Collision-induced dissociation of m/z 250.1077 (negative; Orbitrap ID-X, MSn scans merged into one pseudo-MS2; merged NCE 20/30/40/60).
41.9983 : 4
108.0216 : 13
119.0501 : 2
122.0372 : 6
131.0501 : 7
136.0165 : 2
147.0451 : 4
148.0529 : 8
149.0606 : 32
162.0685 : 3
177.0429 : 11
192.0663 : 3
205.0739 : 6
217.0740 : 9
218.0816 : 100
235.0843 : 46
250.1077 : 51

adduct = [M-H]-
neutral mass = 251.1158
candidate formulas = C8H18ClN5O2 (+0.3 ppm), C11H19F2NOS (-2.3 ppm), C13H17NO4 (-3.1 ppm); 5 CHNOPSFCl formulas within 5 ppm
formula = C13H17NO4
fragments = 235.0843 C12H13NO4-, 218.0816 C12H12NO3-, 217.0740 C12H11NO3-, 177.0429 C9H7NO3-, 149.0606 C9H9O2-
rdbe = 6
smiles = C=CCc1cc(OC)c(O)c(C(=O)NCCO)c1
name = Alibendol
